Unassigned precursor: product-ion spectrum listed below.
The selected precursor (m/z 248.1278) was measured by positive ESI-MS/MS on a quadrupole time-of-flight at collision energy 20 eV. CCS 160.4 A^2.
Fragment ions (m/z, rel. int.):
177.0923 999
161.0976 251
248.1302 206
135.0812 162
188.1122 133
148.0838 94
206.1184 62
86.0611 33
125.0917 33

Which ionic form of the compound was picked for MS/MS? [M+H-CH3OH]+. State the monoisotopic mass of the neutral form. 279.1471. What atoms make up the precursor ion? C14H18NO3+. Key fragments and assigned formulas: 177.0923 C11H13O2+; 161.0976 C11H13O+; 135.0812 C9H11O+. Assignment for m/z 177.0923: C11H13O2+. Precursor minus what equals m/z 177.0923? C3H5NO. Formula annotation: C15H21NO4. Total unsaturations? 6. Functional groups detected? ester; amide; methoxy; benzene ring. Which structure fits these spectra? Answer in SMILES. COC(=O)CCNC(=O)CCOc1cc(C)ccc1C.
